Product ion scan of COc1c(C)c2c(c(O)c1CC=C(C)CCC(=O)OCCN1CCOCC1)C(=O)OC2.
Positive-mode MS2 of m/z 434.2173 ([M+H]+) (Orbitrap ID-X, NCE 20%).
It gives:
> 30 % | 114.091 [C6H12NO+] 434.217 [C23H32NO7+]
5–30 % | 285.112 [C17H17O4+]
≤ 5 % | 132.102 [C6H14NO2+]
